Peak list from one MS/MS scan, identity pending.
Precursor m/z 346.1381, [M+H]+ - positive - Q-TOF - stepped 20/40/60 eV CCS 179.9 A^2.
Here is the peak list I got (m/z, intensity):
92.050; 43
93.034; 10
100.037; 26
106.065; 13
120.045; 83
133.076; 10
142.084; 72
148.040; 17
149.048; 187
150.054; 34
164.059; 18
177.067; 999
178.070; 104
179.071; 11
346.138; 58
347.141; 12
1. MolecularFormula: C15H18F3N3O3
2. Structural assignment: CC(C)N(CC(F)(F)F)C(=O)CNc1ccc2oc(=O)n(C)c2c1
